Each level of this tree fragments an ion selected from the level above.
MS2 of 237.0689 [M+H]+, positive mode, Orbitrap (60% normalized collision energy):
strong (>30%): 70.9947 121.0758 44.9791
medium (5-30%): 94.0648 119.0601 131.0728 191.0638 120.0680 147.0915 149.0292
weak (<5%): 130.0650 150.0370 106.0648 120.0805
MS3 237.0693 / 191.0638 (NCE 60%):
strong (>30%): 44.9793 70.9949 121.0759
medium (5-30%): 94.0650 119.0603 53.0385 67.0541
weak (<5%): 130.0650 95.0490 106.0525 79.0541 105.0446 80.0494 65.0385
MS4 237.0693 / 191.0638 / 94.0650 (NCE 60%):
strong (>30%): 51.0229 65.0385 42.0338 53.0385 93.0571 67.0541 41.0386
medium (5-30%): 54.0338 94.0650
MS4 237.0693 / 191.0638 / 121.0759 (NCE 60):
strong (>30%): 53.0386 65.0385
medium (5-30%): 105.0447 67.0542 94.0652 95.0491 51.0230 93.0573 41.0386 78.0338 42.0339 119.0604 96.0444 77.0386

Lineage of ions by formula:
C11H13N2O2S+, minus CH2O2 gives C10H11N2S+, minus C4H3NS gives C6H8N+
FORMULA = C11H12N2O2S
NAME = 2-[2-(2,5-dimethyl-1H-pyrrol-1-yl)-1,3-thiazol-4-yl]acetic acid
SMILES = C(C(=O)O)c1csc(-n2c(C)ccc2C)n1
